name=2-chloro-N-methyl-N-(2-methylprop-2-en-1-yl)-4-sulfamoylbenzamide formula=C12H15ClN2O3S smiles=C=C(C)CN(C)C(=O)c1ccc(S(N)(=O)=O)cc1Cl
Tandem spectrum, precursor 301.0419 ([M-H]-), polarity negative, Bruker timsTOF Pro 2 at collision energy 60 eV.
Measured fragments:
ms2 = [(63.9620, 11, "O2S-"), (77.9652, 100, "NO2S-"), (78.9729, 26, "HNO2S-"), (79.9804, 16, "H2NO2S-"), (88.0199, 44), (89.0272, 85), (103.0317, 7), (144.0460, 10, "C9H6NO-"), (145.0406, 52), (146.0254, 23), (146.0492, 24), (158.0676, 7), (171.0575, 9), (171.0712, 9), (185.0746, 10), (188.9651, 16)]
